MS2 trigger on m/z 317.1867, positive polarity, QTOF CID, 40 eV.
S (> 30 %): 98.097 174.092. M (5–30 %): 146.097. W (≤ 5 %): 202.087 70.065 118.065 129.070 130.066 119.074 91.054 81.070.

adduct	[M+H]+
formula	C18H24N2O3
fragments	202.087 C12H12NO2+, 174.092 C11H12NO+, 146.097 C10H12N+, 98.097 C6H12N+
diagnostic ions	70.065 = pyrrolinium (proline/pyrrolidine immonium)
groups	amide, lactam, alcohol, benzene ring, piperidine
smiles	CC1(O)CCCN(C(=O)Cc2cccc(N3CCCC3=O)c2)C1
